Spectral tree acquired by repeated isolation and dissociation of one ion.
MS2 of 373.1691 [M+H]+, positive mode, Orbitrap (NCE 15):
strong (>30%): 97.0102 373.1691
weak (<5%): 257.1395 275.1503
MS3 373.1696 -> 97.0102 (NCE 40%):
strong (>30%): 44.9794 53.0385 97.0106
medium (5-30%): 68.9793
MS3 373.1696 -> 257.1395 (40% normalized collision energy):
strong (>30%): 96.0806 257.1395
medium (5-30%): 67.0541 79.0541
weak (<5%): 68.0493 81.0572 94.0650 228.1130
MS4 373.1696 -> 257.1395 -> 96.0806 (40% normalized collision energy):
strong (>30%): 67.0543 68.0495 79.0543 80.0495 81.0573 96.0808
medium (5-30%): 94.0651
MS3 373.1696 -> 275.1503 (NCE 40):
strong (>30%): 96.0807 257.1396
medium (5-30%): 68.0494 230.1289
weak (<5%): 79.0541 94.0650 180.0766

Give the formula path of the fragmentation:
C19H25N4O2S+ -(C14H20N4O2)-> C5H5S+
C19H25N4O2S+ -(C5H8OS)-> C14H17N4O+ -(C8H7N3O)-> C6H10N+
C19H25N4O2S+ -(C5H6S)-> C14H19N4O2+
Which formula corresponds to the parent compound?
C19H24N4O2S
Proposed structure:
O=C(NCC1CCN(Cc2cccs2)CC1)c1cc(=O)[nH]c(C2CC2)n1
